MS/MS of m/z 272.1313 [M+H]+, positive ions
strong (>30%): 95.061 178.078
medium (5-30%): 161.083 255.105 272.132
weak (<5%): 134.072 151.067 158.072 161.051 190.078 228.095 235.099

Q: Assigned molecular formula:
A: C14H14FN5
Q: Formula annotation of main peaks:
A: 255.105 C14H12FN4+; 235.099 C14H11N4+; 178.078 C9H9FN3+; 161.083 C8H9N4+; 95.061 C5H7N2+
Q: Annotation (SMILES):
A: N(Cc1cc(C)n[nH]1)c1cnn(-c2ccccc2F)c1
Q: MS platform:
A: Bruker timsTOF Pro 2
Q: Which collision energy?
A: 20 eV
Q: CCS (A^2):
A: 167.4
